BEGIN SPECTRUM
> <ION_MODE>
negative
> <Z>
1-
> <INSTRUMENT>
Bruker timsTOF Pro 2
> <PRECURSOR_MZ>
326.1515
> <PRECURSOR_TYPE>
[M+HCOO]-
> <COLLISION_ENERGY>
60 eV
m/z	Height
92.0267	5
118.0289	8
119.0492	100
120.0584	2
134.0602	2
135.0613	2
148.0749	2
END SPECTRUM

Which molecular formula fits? C17H19N3O. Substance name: 3-{1-[({imidazo[1,2-a]pyridin-2-yl}methyl)(methyl)amino]ethyl}phenol. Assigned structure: CC(c1cccc(O)c1)N(C)Cc1cn2ccccc2n1.
